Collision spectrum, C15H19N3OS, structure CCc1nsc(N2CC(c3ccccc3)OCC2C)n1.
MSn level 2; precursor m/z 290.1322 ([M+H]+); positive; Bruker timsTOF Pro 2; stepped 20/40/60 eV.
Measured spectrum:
strong (>30%): 290.133 [C15H20N3OS+]
medium (5-30%): 88.022 91.055 [C7H7+] 117.058 [C8H7N+] 118.066 [C8H8N+] 144.069 170.075 [C7H12N3S+] 232.091 [C12H14N3S+]
